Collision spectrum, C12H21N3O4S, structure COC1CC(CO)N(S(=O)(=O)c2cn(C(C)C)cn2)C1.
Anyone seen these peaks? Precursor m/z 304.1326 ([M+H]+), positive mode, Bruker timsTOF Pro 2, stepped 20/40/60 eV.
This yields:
above 30% of base peak	304.133
5-30%	80.051; 82.067; 130.992; 157.044; 159.059; 173.039; 254.096; 272.107
below 5%	87.002; 100.077; 109.077; 111.093; 114.997; 141.049; 149.002; 191.049; 286.123
